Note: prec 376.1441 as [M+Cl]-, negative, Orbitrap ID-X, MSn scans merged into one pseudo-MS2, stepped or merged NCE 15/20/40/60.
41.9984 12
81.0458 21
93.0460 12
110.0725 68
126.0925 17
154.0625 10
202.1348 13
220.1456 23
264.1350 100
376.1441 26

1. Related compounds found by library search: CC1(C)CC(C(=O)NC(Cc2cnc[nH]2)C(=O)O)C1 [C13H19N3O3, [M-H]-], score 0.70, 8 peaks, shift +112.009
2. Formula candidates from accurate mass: C12H29ClN5O2P (-0.1 ppm), C19H23N3O3 (+2.2 ppm), C9H24FN9O2S (-3.1 ppm), C9H21F6N7 (-4.6 ppm), C10H28N7O2PS (-4.6 ppm); 21 CHNOPSFCl formulas within 5 ppm
3. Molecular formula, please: C19H23N3O3
4. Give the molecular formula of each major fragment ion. 264.1350 C13H18N3O3-, 220.1456 C12H18N3O-, 110.0725 C5H8N3-
5. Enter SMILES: O=C(NCCNC(=O)N1CCCC1Cc1ccccc1)c1ccco1
6. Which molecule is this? 2-benzyl-N-{2-[(furan-2-yl)formamido]ethyl}pyrrolidine-1-carboxamide
